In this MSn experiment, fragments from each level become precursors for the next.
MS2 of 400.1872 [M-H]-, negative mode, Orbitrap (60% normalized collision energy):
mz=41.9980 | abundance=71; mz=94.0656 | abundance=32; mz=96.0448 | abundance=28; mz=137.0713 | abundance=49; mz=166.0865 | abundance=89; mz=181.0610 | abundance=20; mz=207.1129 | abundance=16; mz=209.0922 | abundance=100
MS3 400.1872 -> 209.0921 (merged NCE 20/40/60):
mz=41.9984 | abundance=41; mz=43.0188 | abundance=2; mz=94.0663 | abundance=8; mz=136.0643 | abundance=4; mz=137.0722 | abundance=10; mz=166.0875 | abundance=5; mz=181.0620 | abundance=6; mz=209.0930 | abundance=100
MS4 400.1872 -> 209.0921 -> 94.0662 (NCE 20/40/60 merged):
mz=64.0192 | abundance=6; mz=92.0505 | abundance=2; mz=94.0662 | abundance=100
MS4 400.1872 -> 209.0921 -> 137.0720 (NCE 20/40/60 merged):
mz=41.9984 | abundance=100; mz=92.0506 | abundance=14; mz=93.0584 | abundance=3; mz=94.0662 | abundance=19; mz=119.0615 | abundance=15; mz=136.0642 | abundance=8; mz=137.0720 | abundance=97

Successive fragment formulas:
C21H26N3O5- -(C11H13NO2)-> C10H13N2O3- -(C4H5NO3)-> C6H8N-
C21H26N3O5- -(C11H13NO2)-> C10H13N2O3- -(C3H4O2)-> C7H9N2O-
MolecularFormula:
C21H27N3O5
Can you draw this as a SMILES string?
CCOC(=O)c1c(C)[nH]c(C(=O)N2CCCC(C(=O)NCc3ccco3)C2)c1C
Compound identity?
ETHYL 5-(3-{[(FURAN-2-YL)METHYL]CARBAMOYL}PIPERIDINE-1-CARBONYL)-2,4-DIMETHYL-1H-PYRROLE-3-CARBOXYLATE
